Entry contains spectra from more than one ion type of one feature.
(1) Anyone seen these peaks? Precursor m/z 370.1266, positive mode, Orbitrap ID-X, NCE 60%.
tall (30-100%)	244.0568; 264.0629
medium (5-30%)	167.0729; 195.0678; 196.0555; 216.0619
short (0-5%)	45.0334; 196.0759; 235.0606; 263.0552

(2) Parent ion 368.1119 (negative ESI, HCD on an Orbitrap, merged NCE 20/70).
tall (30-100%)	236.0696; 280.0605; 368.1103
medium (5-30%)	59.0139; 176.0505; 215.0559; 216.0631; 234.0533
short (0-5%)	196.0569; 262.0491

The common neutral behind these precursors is 369.1193 from 370.1266 as [M+H]+; 369.1192 from 368.1119 as [M-H]-.
Q: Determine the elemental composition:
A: C18H18F3NO4
Q: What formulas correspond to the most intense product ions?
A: from the [M+H]+ precursor, 264.0629 C14H9F3NO+, 244.0568 C14H8F2NO+, 216.0619 C13H8F2N+, 195.0678 C13H9NO+, 167.0729 C12H9N+
Q: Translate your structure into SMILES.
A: O=C(OCCOCCO)c1ccccc1Nc1cccc(C(F)(F)F)c1
Q: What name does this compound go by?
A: Etofenamate
